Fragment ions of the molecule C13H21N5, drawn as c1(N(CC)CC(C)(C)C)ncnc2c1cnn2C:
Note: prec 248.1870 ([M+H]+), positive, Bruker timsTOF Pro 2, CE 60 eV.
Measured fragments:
178.1096 4
162.0772 10
150.0776 28
148.0616 6
147.0667 2
135.0662 8
133.0514 100
123.0676 20
122.0603 4
121.0522 3
108.0559 7
108.0437 6
106.0403 13
96.0545 2
81.0445 7
80.0367 3
79.0291 9
78.0335 9
CCS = 156.3
